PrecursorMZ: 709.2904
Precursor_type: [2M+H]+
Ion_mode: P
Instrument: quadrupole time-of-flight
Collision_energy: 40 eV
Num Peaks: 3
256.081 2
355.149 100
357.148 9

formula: C17H23FN2O3S
